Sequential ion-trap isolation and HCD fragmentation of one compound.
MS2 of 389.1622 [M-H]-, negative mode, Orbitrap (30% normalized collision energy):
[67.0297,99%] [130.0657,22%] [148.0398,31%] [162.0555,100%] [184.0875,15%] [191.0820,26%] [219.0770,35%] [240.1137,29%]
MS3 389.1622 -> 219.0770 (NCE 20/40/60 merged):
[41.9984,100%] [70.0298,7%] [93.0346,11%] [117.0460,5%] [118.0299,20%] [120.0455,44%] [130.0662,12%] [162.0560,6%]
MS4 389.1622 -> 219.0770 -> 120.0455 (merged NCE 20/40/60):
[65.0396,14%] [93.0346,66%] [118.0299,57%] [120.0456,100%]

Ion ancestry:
C22H21N4O3- -(C11H10N2)-> C11H11N2O3- -(C4H5NO2)-> C7H6NO-
FORMULA: C22H22N4O3
SMILES: CC1Oc2ccccc2N(CC(=O)NCc2ccccc2Cn2ccnc2)C1=O
